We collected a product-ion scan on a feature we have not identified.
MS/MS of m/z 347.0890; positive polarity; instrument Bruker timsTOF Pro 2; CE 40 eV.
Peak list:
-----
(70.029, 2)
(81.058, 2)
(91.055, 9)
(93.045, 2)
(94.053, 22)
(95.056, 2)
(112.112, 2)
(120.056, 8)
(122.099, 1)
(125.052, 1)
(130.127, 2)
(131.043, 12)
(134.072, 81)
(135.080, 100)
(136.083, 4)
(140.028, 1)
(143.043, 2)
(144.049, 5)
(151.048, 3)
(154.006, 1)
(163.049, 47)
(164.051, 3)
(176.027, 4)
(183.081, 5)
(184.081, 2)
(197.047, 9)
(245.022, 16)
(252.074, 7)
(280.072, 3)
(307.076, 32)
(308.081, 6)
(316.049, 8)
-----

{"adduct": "[M+H]+", "formula": "C14H14ClF3N4O", "smiles": "CNC(=O)c1ccc(Cl)c(NCc2cc(C(F)(F)F)nn2C)c1"}
